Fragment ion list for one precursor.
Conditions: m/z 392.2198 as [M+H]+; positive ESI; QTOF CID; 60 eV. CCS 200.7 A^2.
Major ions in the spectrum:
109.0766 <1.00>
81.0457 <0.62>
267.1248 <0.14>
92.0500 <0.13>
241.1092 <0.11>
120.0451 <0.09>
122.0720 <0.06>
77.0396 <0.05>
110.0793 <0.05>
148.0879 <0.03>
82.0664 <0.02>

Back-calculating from [M+H]+, 392.2198 - 1.0073 yields a neutral mass of 391.2125 Da.
Of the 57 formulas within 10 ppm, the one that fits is C21H25N7O (+1.2 ppm, RDBE 13).
Sub-formulas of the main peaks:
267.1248 C15H15N4O+, loss of C6H11N3
241.1092 C13H13N4O+, loss of C8H13N3
122.0720 C6H8N3+, loss of C15H18N4O
120.0451 C7H6NO+, loss of C14H20N6
109.0766 C6H9N2+, loss of C15H17N5O
92.0500 C6H6N+, loss of C15H20N6O
81.0457 C4H5N2+, loss of C17H21N5O
Bond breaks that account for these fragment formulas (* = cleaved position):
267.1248 *CCN(CC*)c1ccc(C(=O)Nc2ccccc2)nn1
122.0720 *N(*)Cc1nccn1CC
120.0451 *C(=O)Nc1ccccc1
109.0766 *Cc1nccn1CC
Which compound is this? 6-{4-[(1-ethyl-1H-imidazol-2-yl)methyl]piperazin-1-yl}-N-phenylpyridazine-3-carboxamide, C21H25N7O, SMILES CCn1ccnc1CN1CCN(c2ccc(C(=O)Nc3ccccc3)nn2)CC1.
